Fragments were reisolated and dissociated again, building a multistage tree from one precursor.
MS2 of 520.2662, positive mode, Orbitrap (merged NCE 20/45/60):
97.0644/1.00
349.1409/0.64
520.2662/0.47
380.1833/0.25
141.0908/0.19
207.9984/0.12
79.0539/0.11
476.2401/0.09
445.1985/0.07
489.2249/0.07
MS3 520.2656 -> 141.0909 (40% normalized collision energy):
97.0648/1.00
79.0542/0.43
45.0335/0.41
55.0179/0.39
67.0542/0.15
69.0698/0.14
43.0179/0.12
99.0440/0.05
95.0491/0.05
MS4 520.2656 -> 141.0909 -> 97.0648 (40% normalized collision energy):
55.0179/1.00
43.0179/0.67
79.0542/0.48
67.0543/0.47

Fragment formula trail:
C27H34N7O4+ -(C19H21N7O2)-> C8H13O2+ -(C2H4O)-> C6H9O+
adduct: [M+H]+
formula: C27H33N7O4
smiles: CNC(=O)Nc1ccc(-c2nc(N3CC4CCC(C3)O4)c3cnn(C4CCC5(CC4)OCCO5)c3n2)cc1
